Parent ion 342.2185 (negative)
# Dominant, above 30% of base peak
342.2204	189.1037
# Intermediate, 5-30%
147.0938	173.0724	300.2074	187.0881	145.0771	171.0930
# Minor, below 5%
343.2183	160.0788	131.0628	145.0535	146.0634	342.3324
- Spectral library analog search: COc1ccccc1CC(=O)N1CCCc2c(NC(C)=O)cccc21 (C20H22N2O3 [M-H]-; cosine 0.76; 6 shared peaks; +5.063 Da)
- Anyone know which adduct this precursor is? [M-H]-
- Formula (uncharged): C20H29N3O2
- Precursor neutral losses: C2H2O (ketene) to 300.2074
- Which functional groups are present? amide, urea, benzene ring, long alkyl chain
- SMILES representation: CC(=O)Nc1cccc2c1CCN(C(=O)NC1CCCCCCC1)C2
- Which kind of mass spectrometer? Bruker timsTOF Pro 2
- Energy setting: 20/40/60 eV combined
- Collision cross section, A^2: 185.8
